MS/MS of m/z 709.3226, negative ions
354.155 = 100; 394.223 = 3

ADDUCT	[2M-H]-
FORMULA	C18H21N5O3
INSTRUMENT	Bruker timsTOF Pro 2
COLLISION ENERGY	20 eV
CCS	272.6
